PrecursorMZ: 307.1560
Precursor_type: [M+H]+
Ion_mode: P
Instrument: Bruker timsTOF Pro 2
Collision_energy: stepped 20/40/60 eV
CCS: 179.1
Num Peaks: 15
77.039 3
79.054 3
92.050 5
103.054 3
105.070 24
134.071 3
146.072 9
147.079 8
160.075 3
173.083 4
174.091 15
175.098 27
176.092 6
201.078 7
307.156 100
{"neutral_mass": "306.1481", "precursor_ion": "C18H19N4O+", "diagnostic_ions": "77.039 = phenyl", "formula": "C18H18N4O", "groups": "amide; benzene ring", "smiles": "Cc1ccccc1CC(=O)Nc1cccc(-c2nncn2C)c1"}
